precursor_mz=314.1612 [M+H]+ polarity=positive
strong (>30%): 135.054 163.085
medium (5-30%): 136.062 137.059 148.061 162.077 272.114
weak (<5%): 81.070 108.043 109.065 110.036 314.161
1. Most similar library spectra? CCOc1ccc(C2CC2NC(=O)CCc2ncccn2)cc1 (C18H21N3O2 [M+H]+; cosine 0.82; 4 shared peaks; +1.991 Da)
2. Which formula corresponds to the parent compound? C16H19N5O2
3. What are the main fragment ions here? 272.114 C13H14N5O2+, 163.085 C7H9N5+, 162.077 C7H8N5+, 136.062 C5H6N5+, 135.054 C5H5N5+
4. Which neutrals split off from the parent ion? C3H6 (propene) to 272.114
5. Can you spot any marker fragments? 136.062 = protonated adenine
6. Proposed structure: CC(C)Oc1ccc(OCCn2cnc3c(N)ncnc32)cc1
7. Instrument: Orbitrap ID-X
8. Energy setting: 45% (normalized)
